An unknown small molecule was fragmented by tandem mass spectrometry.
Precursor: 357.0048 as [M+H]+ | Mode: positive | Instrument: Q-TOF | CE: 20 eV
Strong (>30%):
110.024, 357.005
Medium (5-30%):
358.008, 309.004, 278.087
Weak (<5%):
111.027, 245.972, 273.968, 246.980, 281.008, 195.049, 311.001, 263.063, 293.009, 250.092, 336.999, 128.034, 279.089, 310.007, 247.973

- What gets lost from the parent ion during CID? Br (a bromine radical) to 278.087
- What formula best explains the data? C14H11BrF2N2O2
- Identify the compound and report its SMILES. Cc1cc(C(=O)N2CCCc3c(Br)c(F)cc(F)c32)no1
